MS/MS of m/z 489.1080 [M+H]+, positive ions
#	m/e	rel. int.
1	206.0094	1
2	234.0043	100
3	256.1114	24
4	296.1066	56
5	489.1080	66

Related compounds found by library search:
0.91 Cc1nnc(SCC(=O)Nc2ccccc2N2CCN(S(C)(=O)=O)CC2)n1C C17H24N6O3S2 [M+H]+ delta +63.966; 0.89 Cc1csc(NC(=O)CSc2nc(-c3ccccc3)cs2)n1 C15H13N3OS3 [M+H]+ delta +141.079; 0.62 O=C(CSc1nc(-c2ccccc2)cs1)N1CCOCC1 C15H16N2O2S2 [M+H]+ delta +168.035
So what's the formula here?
C22H24N4O3S3
RDB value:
13
Moieties:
amide; aniline nitrogen; sulfonamide; thioether; benzene ring; piperazine; thiazole
SMILES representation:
CS(=O)(=O)N1CCN(c2ccccc2NC(=O)CSc2nc(-c3ccccc3)cs2)CC1
Instrument:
Orbitrap ID-X
Energy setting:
NCE 20%
